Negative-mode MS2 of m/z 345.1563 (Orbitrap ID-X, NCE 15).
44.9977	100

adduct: [M+HCOO]-
candidate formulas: C16H20N4O2 (-1.8 ppm), C11H20F4N4O (+2.6 ppm), C13H26F2O3S (+3.4 ppm), C11H23F3N4S (-4.8 ppm), C9H25FN6S2 (+4.9 ppm); 14 CHNOPSFCl formulas within 5 ppm
formula: C16H20N4O2
smiles: Cc1noc(CCNC(=O)NC2CCCc3ccccc32)n1
